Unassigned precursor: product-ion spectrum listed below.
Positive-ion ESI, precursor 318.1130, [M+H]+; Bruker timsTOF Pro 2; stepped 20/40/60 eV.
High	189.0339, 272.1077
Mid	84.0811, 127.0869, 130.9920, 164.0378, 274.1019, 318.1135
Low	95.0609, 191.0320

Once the [M+H]+ adduct is accounted for, M = 318.1130 - 1.0073 = 317.1057 Da.
formula_candidates=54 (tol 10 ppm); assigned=C12H19N3O5S; error=+3.7 ppm; rdbe=5
With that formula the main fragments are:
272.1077 C11H18N3O3S+, loss of formic acid (or H2O + CO) (CH2O2)
189.0339 C6H9N2O3S+, loss of C6H11NO2
164.0378 C5H10NO3S+, loss of C7H10N2O2
130.9920 C3H3N2O2S+, loss of C9H17NO3
127.0869 C6H11N2O+, loss of C6H9NO4S
84.0811 C5H10N+, loss of C7H10N2O5S; tetrahydropyridinium (piperidine type)
Fragment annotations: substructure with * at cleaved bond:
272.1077 *C1CCCCN1S(=O)(=O)c1cnn(CCOC)c1
189.0339 *S(=O)(=O)c1cnn(CCOC)c1
130.9920 *n1cc(S(*)(=O)=O)cn1
127.0869 *c1cnn(CCOC)c1
Taken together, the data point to COCCn1cc(S(=O)(=O)N2CCCCC2C(=O)O)cn1 (C12H19N3O5S).
